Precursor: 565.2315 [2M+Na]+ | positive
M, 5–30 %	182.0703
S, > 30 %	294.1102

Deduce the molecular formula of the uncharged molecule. C16H17NO3. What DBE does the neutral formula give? 9. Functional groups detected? amide, methoxy, benzene ring, furan. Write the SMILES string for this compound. COc1cccc2c1CCCCN2C(=O)c1ccco1. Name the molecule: 1-(furan-2-carbonyl)-6-methoxy-2,3,4,5-tetrahydro-1H-1-benzazepine. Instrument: Bruker timsTOF Pro 2. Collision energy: 60 eV. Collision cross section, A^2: 246.1.
